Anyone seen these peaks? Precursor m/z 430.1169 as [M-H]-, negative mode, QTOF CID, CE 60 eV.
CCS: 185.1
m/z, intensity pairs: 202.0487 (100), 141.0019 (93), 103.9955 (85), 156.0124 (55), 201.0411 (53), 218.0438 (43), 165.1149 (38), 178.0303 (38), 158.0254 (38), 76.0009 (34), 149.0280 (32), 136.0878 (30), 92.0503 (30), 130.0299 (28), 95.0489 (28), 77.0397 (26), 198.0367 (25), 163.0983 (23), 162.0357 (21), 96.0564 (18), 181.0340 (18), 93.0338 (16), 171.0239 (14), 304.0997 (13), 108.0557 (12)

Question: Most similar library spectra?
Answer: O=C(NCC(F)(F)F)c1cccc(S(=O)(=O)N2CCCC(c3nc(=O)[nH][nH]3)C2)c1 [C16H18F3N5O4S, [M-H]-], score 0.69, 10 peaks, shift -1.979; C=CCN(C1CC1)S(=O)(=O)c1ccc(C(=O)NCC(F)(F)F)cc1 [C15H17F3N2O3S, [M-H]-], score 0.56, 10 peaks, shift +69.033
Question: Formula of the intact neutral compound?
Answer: C17H20F3N5O3S
Question: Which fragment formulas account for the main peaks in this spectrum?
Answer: 202.0487 C9H7F3NO-; 165.1149 C8H13N4-; 156.0124 C6H6NO2S-; 141.0019 C6H5O2S-; 103.9955 C3F2NO-
Question: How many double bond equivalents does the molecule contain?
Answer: 9
Question: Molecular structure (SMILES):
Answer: c1(S(=O)(=O)N2CCCC(c3n[nH]c(C)n3)C2)ccc(C(=O)NCC(F)(F)F)cc1
